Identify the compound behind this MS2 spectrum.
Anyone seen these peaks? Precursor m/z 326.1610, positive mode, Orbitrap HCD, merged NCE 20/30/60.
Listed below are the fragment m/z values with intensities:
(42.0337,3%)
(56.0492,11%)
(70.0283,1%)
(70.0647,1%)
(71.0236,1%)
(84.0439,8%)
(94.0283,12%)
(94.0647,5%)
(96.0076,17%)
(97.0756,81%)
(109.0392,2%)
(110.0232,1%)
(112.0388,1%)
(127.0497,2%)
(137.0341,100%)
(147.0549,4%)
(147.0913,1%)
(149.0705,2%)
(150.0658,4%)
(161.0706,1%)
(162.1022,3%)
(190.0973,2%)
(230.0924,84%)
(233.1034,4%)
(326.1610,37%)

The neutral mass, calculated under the [M+H]+ assumption, is 326.1610 - 1.0073 = 325.1537 Da.
There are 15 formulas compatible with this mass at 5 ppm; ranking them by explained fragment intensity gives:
C17H19N5O2 -0.5 ppm, 100%
C9H21ClFN9O -1.3 ppm, 87%
C12H20ClN9 +2.2 ppm, 84%
C11H25Cl2N7 -3.5 ppm, 81%
C14H20FN5O3 -4.0 ppm, 76%
C17H19N5O2 is favoured by the fragmentation data (-0.5 ppm; RDBE 11).
Annotated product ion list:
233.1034 C11H13N4O2+, loss of C6H7N
230.0924 C12H12N3O2+, loss of C5H8N2
150.0658 C7H8N3O+, loss of C10H12N2O
137.0341 C6H5N2O2+, loss of C11H15N3
97.0756 C5H9N2+, loss of C12H11N3O2
94.0647 C6H8N+, loss of C11H12N4O2
94.0283 C5H4NO+, loss of C12H16N4O
84.0439 C4H6NO+, loss of C13H14N4O
56.0492 C3H6N+, loss of C14H14N4O2
Answer: C17H19N5O2, CC1=C(C(=O)Nc2ccccc2)C(c2cn(C)nc2C)NC(=O)N1
